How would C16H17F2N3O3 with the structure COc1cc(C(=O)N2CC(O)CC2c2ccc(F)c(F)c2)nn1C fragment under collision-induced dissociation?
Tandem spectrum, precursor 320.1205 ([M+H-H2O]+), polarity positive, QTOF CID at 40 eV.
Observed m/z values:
m/z 96.0326 (3) m/z 124.0271 (9) m/z 125.0262 (5) m/z 139.0514 (100) m/z 140.0482 (3)
